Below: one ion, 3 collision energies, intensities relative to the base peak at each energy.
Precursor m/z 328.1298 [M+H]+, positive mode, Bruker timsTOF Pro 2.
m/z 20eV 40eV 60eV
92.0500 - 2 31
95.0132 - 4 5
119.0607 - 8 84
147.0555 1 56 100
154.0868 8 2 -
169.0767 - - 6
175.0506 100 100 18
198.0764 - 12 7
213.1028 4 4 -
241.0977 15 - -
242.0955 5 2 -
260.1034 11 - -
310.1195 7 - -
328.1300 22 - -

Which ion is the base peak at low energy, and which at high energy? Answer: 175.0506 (C9H7N2O2+) and 147.0555 (C8H7N2O+), respectively.
1. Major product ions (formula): 260.1034 C13H14N3O3+; 175.0506 C9H7N2O2+; 147.0555 C8H7N2O+; 119.0607 C7H7N2+; 92.0500 C6H6N+
2. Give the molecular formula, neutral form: C17H17N3O4
3. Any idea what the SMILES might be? Cn1c(=O)[nH]c2ccc(C(=O)N3CCOC(c4ccco4)C3)cc21
